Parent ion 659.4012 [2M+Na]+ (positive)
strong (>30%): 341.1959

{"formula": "C17H26N4O2", "fragments": "341.1959 C17H26N4NaO2+", "instrument": "Bruker timsTOF Pro 2", "collision_energy": "20 eV", "ccs": "241.2"}
